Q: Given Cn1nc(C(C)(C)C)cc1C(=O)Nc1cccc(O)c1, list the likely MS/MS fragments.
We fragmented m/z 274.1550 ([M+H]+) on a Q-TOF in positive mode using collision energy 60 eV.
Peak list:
DOMINANT | 123.092,83.061,109.040,109.077,93.034,108.045,80.050,149.071
CCS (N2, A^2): 173.5
